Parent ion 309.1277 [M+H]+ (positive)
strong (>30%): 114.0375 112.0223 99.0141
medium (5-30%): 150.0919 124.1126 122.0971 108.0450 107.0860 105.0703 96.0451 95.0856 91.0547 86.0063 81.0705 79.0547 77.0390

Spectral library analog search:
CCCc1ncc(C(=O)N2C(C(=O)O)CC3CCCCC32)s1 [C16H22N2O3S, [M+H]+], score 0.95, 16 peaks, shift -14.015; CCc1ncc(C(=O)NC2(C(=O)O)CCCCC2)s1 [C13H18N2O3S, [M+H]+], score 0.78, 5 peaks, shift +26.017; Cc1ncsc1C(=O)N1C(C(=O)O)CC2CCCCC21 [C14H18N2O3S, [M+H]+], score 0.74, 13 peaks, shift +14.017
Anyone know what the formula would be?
C15H20N2O3S
Unsaturation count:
7
Substructure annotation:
carboxylic acid; amide; pyrrolidine; thiazole
What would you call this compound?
1-(2-ethyl-1,3-thiazole-5-carbonyl)-octahydro-1H-indole-2-carboxylic acid
Identify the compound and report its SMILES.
CCc1ncc(C(=O)N2C(C(=O)O)CC3CCCCC32)s1
MS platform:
Bruker timsTOF Pro 2
Collision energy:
60 eV
Collision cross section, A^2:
172.4
